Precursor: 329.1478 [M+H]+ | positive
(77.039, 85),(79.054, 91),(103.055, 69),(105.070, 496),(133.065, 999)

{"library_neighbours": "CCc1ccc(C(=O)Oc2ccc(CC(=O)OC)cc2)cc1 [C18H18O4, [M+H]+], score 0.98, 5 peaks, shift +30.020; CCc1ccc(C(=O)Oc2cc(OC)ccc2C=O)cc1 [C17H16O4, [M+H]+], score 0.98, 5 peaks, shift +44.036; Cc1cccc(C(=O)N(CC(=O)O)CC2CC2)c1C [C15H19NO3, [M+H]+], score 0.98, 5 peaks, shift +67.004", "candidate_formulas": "C12H29N2O2PS2 (-0.9 ppm), C16H19F3N2O2 (+2.0 ppm), C15H30Cl2OS (+3.3 ppm), C15H25N2O2PS (+9.4 ppm), C14H27F2O2PS (-9.8 ppm); 49 CHNOPSFCl formulas within 10 ppm", "formula": "C16H19F3N2O2", "precursor_ion": "C16H20F3N2O2+", "groups": "amide, lactam, benzene ring, trifluoromethyl", "smiles": "C1CN(CC(F)(F)F)C(=O)C1N(C)C(=O)c1c(C)cccc1C", "instrument": "Bruker timsTOF Pro 2", "collision_energy": "stepped 20/40/60 eV", "ccs": "168.8"}
